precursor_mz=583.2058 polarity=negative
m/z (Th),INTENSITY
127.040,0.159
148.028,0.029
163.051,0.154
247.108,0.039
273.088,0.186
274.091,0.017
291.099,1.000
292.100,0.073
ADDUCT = [2M-H]-
FORMULA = C14H16N2O5
SMILES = OC(=O)C(C)(C)CC(=O)Nc1ccc2c(c1)oc(=O)n2C
INSTRUMENT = Bruker timsTOF Pro 2
COLLISION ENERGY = 40 eV
CCS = 223.2
